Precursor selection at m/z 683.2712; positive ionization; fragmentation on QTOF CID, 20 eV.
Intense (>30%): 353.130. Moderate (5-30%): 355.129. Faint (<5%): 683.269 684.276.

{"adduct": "[2M+Na]+", "formula": "C18H22N2O2S"}
